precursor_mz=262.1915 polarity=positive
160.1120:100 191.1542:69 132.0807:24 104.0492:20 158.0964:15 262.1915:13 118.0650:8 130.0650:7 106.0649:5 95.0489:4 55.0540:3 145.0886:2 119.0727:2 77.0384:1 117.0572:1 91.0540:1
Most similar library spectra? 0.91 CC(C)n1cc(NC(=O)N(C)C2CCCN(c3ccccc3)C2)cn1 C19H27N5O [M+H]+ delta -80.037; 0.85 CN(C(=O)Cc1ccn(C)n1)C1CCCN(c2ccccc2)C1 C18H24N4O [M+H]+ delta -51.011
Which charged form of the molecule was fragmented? [M+H]+
Give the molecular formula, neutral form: C15H23N3O
Can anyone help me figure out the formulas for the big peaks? 191.1542 C12H19N2+; 160.1120 C11H14N+; 158.0964 C11H12N+; 132.0807 C9H10N+; 104.0492 C7H6N+
Give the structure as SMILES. CCNC(=O)N(C)C1CCCN(c2ccccc2)C1
Which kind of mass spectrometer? Orbitrap ID-X
Collision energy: stepped or merged NCE 15/20/60
